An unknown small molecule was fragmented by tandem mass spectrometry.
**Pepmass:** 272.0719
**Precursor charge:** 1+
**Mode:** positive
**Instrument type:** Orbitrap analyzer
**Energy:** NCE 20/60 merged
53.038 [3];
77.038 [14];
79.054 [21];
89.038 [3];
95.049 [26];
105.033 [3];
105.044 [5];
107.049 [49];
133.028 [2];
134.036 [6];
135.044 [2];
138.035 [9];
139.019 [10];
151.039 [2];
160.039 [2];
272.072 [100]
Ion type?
[M+H]+
exact_mass_neutral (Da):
271.0645
Annotated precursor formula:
C15H11FNO3+
Assigned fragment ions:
95.049 C6H7O+; 77.038 C6H5+
What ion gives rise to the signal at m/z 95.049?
C6H7O+
Which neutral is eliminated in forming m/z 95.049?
C9H4FNO2
Are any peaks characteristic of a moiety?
77.038 = phenyl
MolecularFormula:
C15H10FNO3
RDB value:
11
Is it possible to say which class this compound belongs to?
Azoles / Oxazoles
Which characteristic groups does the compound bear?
phenol; benzene ring; aryl fluoride
What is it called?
Prinaberel
Proposed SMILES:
C=Cc1cc(O)cc2nc(-c3ccc(O)c(F)c3)oc12
